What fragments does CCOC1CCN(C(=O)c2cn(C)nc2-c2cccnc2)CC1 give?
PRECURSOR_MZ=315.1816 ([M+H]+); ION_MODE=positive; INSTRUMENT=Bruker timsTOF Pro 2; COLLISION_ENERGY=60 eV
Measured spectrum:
[77.039,13]; [78.034,8]; [103.029,7]; [103.054,13]; [104.051,13]; [105.046,11]; [117.052,20]; [130.066,20]; [131.061,17]; [143.048,7]; [145.040,11]; [158.072,10]; [159.056,12]; [159.079,6]; [186.067,100]; [188.081,10]
CCS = 182.5
